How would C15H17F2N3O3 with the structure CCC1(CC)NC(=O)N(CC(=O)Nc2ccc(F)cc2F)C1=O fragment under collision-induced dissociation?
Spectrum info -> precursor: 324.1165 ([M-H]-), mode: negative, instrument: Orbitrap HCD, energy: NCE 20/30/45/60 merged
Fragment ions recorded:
**>30%** 324.1155
**5-30%** 41.9980, 125.0349, 128.0309, 136.0196, 155.0817, 165.0460, 169.0974, 261.1036, 280.0527, 295.0765, 304.1094
**<5%** 138.0352, 163.0304, 185.0523, 191.0252
